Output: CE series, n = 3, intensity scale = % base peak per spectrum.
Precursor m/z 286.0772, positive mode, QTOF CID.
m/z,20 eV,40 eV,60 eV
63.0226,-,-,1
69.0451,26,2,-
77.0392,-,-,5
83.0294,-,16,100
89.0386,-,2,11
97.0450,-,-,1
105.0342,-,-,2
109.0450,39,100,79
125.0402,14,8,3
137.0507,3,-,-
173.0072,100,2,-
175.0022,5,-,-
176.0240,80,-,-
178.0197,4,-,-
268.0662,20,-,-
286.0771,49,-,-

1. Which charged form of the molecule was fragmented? [M+H]+
2. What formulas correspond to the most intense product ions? 268.0662 C10H11FN5OS+; 176.0240 C3H6N5O2S+; 173.0072 C7H6FO2S+; 109.0450 C7H6F+; 89.0386 C7H5+
3. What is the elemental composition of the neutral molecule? C10H12FN5O2S
4. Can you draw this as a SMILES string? Cc1cccc(F)c1S(=O)(=O)NCc1nnn(C)n1
